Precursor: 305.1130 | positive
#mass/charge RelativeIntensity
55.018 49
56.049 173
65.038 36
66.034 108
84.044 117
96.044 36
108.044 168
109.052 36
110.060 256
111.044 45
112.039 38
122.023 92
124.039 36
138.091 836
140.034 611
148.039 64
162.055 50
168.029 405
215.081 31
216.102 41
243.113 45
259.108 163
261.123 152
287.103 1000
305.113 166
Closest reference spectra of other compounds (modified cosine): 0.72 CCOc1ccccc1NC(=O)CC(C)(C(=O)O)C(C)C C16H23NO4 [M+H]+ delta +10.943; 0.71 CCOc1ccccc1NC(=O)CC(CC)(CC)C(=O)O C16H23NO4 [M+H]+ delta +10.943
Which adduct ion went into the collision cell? [M+H]+
Exact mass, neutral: 304.1059
Formula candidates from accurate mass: C15H16N2O5 (-0.7 ppm), C18H21ClS (+1.6 ppm), C8H19ClF2N6S (+2.9 ppm); 21 CHNOPSFCl formulas within 5 ppm
Write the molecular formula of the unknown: C15H16N2O5
Assign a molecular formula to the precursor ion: C15H17N2O5+
Which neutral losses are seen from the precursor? H2O (water) to 287.103
Identify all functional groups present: carboxylic acid; amide; benzene ring
Annotated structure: CCOc1ccc(NC(=O)CCc2ocnc2C(=O)O)cc1
MS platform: Orbitrap ID-X
Which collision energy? stepped or merged NCE 15/20/30/60
